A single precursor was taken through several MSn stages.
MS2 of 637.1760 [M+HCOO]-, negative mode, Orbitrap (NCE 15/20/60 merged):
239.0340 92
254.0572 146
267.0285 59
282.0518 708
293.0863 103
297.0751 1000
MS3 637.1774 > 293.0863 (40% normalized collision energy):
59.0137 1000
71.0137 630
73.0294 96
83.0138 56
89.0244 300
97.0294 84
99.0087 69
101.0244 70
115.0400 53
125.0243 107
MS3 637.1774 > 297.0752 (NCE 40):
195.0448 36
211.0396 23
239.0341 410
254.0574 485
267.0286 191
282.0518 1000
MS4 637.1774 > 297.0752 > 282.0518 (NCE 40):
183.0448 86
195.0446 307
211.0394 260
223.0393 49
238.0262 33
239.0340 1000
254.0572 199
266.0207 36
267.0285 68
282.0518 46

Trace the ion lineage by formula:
C29H33O16- -(C18H16O7)-> C11H17O9-
C29H33O16- -(C12H20O11)-> C17H13O5- -(CH3)-> C16H10O5-
formula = C28H32O14
np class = Shikimates and Phenylpropanoids / Isoflavonoids
smiles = COc1ccc(-c2coc3cc(OC4OC(COC5OCC(O)(CO)C5O)C(O)C(O)C4O)c(OC)cc3c2=O)cc1
main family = Rutaceae
